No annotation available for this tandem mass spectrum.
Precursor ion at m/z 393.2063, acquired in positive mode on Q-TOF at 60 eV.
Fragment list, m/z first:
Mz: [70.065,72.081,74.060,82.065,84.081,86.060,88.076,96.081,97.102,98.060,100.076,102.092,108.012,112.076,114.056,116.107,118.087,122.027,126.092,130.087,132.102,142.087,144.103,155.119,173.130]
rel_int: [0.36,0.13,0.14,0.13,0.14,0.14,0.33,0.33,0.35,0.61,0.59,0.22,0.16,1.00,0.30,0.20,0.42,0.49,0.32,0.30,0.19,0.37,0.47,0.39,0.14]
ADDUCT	[M+H]+
NEUTRAL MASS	392.1981
PRECURSOR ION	C17H33N2O6S+
FRAGMENTS	144.103 C7H14NO2+; 122.027 C3H8NO2S+; 112.076 C6H10NO+; 100.076 C5H10NO+; 98.060 C5H8NO+
DIAGNOSTIC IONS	100.076 = methylene-morpholinium
FORMULA	C17H32N2O6S
RDBE	3
GROUPS	carboxylic acid; tertiary amine; sulfonamide; morpholine
SMILES	CC1CCCCC1OCCN1CCOC(CN(CC(=O)O)S(C)(=O)=O)C1
NAME	2-{N-[(4-{2-[(2-methylcyclohexyl)oxy]ethyl}morpholin-2-yl)methyl]methanesulfonamido}acetic acid
